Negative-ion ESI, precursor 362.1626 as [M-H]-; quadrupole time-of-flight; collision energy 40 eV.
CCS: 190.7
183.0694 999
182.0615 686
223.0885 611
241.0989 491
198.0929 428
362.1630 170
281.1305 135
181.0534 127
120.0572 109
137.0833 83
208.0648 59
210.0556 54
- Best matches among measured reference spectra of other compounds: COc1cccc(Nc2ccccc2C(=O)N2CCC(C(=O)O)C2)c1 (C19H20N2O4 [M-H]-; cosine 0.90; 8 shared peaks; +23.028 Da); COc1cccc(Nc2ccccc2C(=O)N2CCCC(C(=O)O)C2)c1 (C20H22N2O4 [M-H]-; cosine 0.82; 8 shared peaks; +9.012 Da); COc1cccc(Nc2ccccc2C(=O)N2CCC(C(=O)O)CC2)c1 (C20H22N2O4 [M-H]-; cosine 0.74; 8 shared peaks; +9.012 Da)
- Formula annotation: C20H21N5O2
- Determine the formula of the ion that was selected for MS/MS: C20H20N5O2-
- Determine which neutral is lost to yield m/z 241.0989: C6H7N3
- Substructures: amide; methoxy; aniline nitrogen; benzene ring
- Resolved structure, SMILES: COc1cccc(Nc2ccccc2C(=O)NC2CCc3ncnn3C2)c1
